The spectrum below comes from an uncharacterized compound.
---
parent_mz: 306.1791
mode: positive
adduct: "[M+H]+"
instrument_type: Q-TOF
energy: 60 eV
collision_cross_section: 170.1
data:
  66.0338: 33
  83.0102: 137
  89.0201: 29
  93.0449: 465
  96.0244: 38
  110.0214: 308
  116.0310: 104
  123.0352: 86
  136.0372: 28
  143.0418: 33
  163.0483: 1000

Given [M+H]+, one obtains M = 306.1791 - 1.0073 = 305.1718 Da.
Mass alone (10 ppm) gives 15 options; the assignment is C14H22F3N3O, error +1.1 ppm, RDBE 4.
Fragment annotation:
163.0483 C6H6F3N2+, loss of C8H17NO
143.0418 C6H5F2N2+, loss of C8H18FNO
123.0352 C6H4FN2+, loss of C8H19F2NO
116.0310 C5H4F2N+, loss of C9H19FN2O
93.0449 C5H5N2+, loss of C9H18F3NO
83.0102 C2H2F3+, loss of C12H21N3O
66.0338 C4H4N+, loss of C10H19F3N2O
Our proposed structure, CC1(C)CC(NCc2cnn(CC(F)(F)F)c2)C(C)(C)O1, matches the formula C14H22F3N3O.
